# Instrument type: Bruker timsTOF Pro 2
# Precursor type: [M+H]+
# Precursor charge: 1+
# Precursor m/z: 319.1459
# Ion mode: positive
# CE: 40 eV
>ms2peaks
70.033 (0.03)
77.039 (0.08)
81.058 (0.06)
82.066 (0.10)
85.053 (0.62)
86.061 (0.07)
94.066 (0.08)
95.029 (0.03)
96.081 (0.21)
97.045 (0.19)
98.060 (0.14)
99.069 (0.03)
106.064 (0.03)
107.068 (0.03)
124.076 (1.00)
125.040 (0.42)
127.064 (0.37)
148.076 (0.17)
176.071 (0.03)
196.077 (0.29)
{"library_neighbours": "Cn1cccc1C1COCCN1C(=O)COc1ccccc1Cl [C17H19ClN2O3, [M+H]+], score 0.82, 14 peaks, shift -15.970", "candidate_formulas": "C10H19FN8OS (-0.1 ppm), C19H23ClO2 (-0.1 ppm), C10H25ClFN4O2P (-0.5 ppm), C14H20F2N2O4 (-1.5 ppm), C17H19FN2O3 (+2.1 ppm); 45 CHNOPSFCl formulas within 10 ppm", "formula": "C17H19FN2O3", "fragments": "196.077 C10H11FNO2+, 127.064 C6H9NO2+, 125.040 C7H6FO+, 124.076 C7H10NO+, 98.060 C5H8NO+, 97.045 C6H6F+, 96.081 C6H10N+, 85.053 C4H7NO+", "smiles": "Cn1cccc1C1COCCN1C(=O)COc1ccccc1F"}
